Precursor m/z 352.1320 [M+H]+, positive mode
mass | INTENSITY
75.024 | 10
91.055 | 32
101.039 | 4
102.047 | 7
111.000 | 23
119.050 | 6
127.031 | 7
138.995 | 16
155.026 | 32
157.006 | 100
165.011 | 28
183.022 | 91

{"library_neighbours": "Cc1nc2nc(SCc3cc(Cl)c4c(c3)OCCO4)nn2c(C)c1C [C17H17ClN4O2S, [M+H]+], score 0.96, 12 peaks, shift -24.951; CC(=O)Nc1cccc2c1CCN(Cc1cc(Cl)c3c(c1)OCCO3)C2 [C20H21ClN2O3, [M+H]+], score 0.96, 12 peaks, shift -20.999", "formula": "C18H22ClNO4", "rdbe": "8", "smiles": "O=C(O)C1CC2CCCCC2N1Cc1cc(Cl)c2c(c1)OCCO2", "instrument": "Bruker timsTOF Pro 2", "collision_energy": "60 eV", "ccs": "179.6"}
